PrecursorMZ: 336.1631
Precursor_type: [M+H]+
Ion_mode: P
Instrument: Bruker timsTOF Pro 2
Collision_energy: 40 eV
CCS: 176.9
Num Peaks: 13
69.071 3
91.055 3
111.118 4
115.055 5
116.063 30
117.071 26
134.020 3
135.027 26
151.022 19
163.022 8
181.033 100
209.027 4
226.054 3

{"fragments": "181.033 C9H9O2S+, 117.071 C9H9+, 116.063 C9H8+", "formula": "C18H25NO3S", "rdbe": "7", "smiles": "c1cccc2c1S(=O)(=O)CCC2C(=O)NC1C(C)CCCC1C"}
